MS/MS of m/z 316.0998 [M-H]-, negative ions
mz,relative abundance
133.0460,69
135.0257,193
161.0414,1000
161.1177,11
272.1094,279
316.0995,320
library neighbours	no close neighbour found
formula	C17H16FNO4
fragments	272.1094 C16H15FNO2-, 161.0414 C10H6FO-, 133.0460 C9H6F-
groups	carboxylic acid; amide; benzene ring; piperidine; furan; aryl fluoride
smiles	O=C(O)C1CCCN(C(=O)c2occc2-c2ccc(F)cc2)C1
instrument	Bruker timsTOF Pro 2
collision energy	stepped 20/40/60 eV
ccs	172.9
